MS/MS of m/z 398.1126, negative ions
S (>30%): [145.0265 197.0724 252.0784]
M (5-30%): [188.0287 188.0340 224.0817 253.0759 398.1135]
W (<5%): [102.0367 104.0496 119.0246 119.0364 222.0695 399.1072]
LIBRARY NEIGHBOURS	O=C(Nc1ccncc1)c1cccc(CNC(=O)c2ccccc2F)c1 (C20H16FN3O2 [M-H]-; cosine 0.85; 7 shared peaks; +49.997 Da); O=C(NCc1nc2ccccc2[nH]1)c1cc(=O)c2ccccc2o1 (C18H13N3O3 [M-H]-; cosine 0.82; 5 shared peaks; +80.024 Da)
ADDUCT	[M-H]-
CANDIDATE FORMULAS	C21H16F3N3O2 (+1.0 ppm), C12H19F6N3O5 (-7.6 ppm), C10H20F2N9O2PS (+8.1 ppm); 156 CHNOPSFCl formulas within 10 ppm
FORMULA	C21H16F3N3O2
FRAGMENTS	252.0784 C14H10N3O2-, 197.0724 C12H9N2O-, 145.0265 C7H4F3-
SMILES	c1(C(=O)Nc2ccncc2)cccc(CNC(=O)c2cccc(C(F)(F)F)c2)c1
NAME	N-({3-[(pyridin-4-yl)carbamoyl]phenyl}methyl)-3-(trifluoromethyl)benzamide
INSTRUMENT	Bruker timsTOF Pro 2
COLLISION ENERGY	40 eV
CCS	202.8
